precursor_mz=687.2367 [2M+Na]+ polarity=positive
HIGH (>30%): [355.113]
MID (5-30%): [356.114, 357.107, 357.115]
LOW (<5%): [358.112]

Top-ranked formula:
C14H24N2O3S2
Which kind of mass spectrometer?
Bruker timsTOF Pro 2
Collision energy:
40 eV
CCS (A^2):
252.1
